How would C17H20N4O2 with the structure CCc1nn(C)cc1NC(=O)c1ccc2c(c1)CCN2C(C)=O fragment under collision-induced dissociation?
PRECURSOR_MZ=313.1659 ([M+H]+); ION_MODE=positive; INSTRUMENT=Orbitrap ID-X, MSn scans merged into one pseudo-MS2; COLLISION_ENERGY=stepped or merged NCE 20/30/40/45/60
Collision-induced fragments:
65.039 <22>
89.039 <19>
91.054 <34>
117.057 <34>
118.065 <66>
120.081 <14>
146.060 <100>
188.071 <27>
